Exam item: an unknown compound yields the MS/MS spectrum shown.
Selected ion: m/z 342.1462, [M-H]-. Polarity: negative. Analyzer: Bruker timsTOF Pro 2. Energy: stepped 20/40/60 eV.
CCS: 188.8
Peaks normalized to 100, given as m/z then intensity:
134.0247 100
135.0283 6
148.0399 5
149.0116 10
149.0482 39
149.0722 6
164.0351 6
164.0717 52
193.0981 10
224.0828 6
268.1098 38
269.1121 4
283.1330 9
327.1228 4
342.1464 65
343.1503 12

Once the [M-H]- adduct is accounted for, M = 342.1462 + 1.0073 = 343.1535 Da.
We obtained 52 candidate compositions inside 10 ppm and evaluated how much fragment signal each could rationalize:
C18H21N3O4 +0.8 ppm, 95%
C11H21N9O2S -1.2 ppm, 85%
C15H22FN3O5 -2.5 ppm, 93%
C12H22N7O3P +3.8 ppm, 91%
C11H18FN9O3 +5.3 ppm, 93%
The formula C18H21N3O4 best accounts for the observed fragments, at +0.8 ppm and RDBE 10.
With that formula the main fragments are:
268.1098 C15H14N3O2-, loss of C3H6O2
224.0828 C13H10N3O-, loss of C5H10O3
193.0981 C10H13N2O2-, loss of C8H7NO2
164.0717 C9H10NO2-, loss of C9H10N2O2
164.0351 C8H6NO3-, loss of C10H14N2O
149.0482 C8H7NO2-, loss of C10H13N2O2
134.0247 C7H4NO2-, loss of C11H16N2O2
Record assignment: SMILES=C1c2c(C(=O)N3CCOc4cc(OC)ccc43)n[nH]c2C(C)OC1C; formula=C18H21N3O4
